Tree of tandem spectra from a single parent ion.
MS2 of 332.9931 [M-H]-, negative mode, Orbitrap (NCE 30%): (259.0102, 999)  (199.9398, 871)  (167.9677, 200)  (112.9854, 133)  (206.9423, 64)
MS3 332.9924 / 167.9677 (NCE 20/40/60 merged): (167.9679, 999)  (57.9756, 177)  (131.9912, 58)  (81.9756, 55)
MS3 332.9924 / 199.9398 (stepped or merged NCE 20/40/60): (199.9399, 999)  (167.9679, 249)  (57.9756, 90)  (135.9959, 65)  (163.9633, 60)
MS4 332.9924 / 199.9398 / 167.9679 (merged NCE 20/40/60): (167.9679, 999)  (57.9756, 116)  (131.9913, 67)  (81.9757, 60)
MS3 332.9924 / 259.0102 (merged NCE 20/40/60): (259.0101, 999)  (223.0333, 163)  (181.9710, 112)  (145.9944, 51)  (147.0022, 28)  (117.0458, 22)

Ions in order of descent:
C15H10ClN2OS2-, minus C8H7NOS gives C7H3ClNS-
C15H10ClN2OS2-, minus C8H7NO gives C7H3ClNS2-, minus S gives C7H3ClNS-
1. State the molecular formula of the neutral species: C15H11ClN2OS2
2. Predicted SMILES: O=C(CSc1nc2cc(Cl)ccc2s1)Nc1ccccc1
